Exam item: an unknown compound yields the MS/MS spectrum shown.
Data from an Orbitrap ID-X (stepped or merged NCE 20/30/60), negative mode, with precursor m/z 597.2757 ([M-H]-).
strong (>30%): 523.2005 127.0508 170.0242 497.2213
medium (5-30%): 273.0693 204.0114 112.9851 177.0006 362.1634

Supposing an [M-H]- ion, M works out to 597.2757 + 1.0073 = 598.2830 Da.
259 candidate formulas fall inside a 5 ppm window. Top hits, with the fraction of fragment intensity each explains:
C28H44Cl2F4N4O +0.2 ppm, 72%
C39H38N2O4 -0.3 ppm, 78%
C26H41Cl2FN10O +0.6 ppm, 83%
C31H42N4O6S +0.8 ppm, 95%
The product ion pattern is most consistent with C31H42N4O6S (mass error +0.8 ppm, RDBE 13).
Product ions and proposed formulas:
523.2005 C27H31N4O5S-, loss of C4H10O
497.2213 C26H33N4O4S-, loss of a Boc group, as isobutene + CO2 (C5H8O2)
273.0693 C14H13N2O2S-, loss of C17H28N2O4
127.0508 C5H7N2O2-, loss of C26H34N2O4S
Spectrum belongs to cIAP1 ligand 1 (C31H42N4O6S); structure given as CC(C(=O)NC(C(=O)N1CCCC1c1nc(C(=O)c2cccc(O)c2)cs1)C1CCCCC1)N(C)C(=O)OC(C)(C)C.
